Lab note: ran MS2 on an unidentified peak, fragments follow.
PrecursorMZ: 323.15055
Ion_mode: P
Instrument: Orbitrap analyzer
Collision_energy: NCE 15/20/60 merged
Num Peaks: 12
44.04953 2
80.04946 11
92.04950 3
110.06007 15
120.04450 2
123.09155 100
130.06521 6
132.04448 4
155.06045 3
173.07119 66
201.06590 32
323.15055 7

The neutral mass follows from [M+H]+ as 323.15055 - 1.0073 = 322.1433 Da.
Entry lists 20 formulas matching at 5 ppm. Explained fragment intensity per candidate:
C9H20FN8O2P +0.6 ppm, 96%
C18H18N4O2 +0.9 ppm, 100%
C15H19FN4O3 -2.6 ppm, 100%
C16H23N2O3P -4.2 ppm, 100%
Tied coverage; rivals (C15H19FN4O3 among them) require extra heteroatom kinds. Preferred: C18H18N4O2, +0.9 ppm, RDBE 12.
Consistent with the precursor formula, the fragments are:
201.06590 C11H9N2O2+, loss of C7H10N2
173.07119 C10H9N2O+, loss of C8H10N2O
155.06045 C10H7N2+, loss of C8H12N2O2
132.04448 C8H6NO+, loss of C10H13N3O
123.09155 C7H11N2+, loss of C11H8N2O2
92.04950 C6H6N+, loss of C12H13N3O2
80.04946 C5H6N+, loss of C13H13N3O2
Everything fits CN(Cc1ccccn1)C(=O)CCc1nc2ccccc2c(=O)[nH]1, a C18H18N4O2 molecule.
